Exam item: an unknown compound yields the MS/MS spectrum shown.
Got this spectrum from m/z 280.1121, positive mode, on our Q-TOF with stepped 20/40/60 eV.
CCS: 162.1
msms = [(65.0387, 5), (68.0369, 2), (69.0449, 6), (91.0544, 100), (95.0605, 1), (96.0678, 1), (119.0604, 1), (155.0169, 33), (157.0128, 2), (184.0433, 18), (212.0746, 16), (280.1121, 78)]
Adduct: [M+H]+
Neutral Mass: 279.1041
Fragments: 212.0746 C10H14NO2S+; 184.0433 C8H10NO2S+; 155.0169 C7H7O2S+; 91.0544 C7H7+; 69.0449 C3H5N2+
Formula: C13H17N3O2S
Groups: sulfonamide, benzene ring, imidazole
Smiles: Cc1ccc(S(=O)(=O)NCCCn2ccnc2)cc1
